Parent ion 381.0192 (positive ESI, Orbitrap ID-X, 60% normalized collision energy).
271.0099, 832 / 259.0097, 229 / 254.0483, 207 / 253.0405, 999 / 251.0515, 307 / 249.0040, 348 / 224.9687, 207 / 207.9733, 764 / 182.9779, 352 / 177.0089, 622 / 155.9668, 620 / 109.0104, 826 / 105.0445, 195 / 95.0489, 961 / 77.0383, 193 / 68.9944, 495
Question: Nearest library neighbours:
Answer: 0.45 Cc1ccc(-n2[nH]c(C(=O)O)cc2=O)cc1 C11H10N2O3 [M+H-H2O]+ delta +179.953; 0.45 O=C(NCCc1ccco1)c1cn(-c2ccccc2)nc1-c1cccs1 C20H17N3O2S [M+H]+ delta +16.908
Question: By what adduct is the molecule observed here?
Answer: [M+H]+
Question: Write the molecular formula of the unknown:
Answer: C16H8ClF3N4S
Question: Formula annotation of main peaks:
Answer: 249.0040 C10H3F2N4S+; 109.0104 C6H5S+; 77.0383 C6H5+; 68.9944 CF3+
Question: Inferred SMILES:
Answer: FC(F)(F)c1nnc2c(Sc3ccccc3)nc3ccc(Cl)cc3n12
